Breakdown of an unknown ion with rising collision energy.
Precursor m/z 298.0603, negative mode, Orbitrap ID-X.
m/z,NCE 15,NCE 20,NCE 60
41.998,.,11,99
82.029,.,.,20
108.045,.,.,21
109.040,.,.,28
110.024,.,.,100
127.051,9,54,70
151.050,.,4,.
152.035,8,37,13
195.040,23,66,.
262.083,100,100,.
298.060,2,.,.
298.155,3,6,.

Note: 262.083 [C12H12N3O4-] is the top peak at low CE, replaced by 110.024 [C5H4NO2-] once the energy is high.
1. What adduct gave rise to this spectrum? [M+Cl]-
2. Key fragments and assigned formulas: 262.083 C12H12N3O4-, 127.051 C5H7N2O2-, 110.024 C5H4NO2-, 109.040 C5H5N2O-, 108.045 C6H6NO-, 82.029 C4H4NO-, 41.998 CNO-
3. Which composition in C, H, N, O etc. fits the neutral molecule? C12H13N3O4
4. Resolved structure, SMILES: O=C1CCC(NC(=O)c2conc2C2CC2)C(=O)N1
